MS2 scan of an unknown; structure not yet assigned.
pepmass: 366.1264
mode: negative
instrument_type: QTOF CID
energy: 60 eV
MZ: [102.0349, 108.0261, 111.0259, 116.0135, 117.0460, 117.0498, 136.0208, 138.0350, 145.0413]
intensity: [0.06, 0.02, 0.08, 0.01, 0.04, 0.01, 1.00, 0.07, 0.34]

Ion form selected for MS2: [M-H]-. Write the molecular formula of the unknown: C20H18FN3O3. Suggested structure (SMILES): CC1(C)CC(NC(=O)c2n[nH]c(=O)c3ccccc23)c2cc(F)ccc2O1.
